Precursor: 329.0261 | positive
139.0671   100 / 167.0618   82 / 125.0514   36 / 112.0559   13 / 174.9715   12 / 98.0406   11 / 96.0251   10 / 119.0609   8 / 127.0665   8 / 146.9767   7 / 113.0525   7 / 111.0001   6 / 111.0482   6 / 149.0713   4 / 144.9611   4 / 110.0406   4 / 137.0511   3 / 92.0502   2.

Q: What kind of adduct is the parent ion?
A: [M+H]+
Q: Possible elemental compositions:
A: C14H11Cl2FN2O2 (+2.0 ppm), C8H5F5N6OS (+6.9 ppm), C15H5F5O3 (+9.0 ppm), C9H9Cl2F3N6 (-9.0 ppm); 115 CHNOPSFCl formulas within 10 ppm
Q: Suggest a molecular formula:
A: C14H11Cl2FN2O2
Q: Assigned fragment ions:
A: 167.0618 C8H8FN2O+; 139.0671 C7H8FN2+; 125.0514 C6H6FN2+
Q: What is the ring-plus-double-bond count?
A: 9
Q: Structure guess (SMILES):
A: c1ccc(F)c(N(C)C(=O)COc2ccc(Cl)cc2Cl)n1
Q: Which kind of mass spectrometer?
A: Bruker timsTOF Pro 2
Q: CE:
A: 40 eV
Q: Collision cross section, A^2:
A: 169.3
